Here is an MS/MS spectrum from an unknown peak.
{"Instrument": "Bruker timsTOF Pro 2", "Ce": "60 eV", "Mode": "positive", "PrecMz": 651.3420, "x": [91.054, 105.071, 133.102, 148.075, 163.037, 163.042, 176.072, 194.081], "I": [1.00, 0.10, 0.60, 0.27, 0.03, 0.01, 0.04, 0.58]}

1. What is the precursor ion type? [2M+H]+
2. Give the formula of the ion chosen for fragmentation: C40H47N2O6+
3. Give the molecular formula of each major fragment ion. 194.081 C10H12NO3+; 148.075 C9H10NO+; 133.102 C10H13+; 105.071 C8H9+; 91.054 C7H7+
4. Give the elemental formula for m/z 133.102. C10H13+
5. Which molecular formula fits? C20H23NO3
6. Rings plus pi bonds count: 10
7. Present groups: carboxylic acid; amide; benzene ring
8. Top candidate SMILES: CC(C)C(c1ccccc1)N(C)C(=O)c1cccc(CC(=O)O)c1
